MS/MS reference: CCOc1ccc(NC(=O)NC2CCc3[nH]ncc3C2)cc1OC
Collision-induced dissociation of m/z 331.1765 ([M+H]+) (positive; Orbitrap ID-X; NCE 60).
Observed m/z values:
 Product m/z    Intensity
=========================
      80.049           18
      81.044            3
      81.057            4
      94.065           25
      95.049            5
     104.049            4
     108.044           30
     109.052            4
     121.076          100
     138.055            8
     138.102            4
     140.070            3
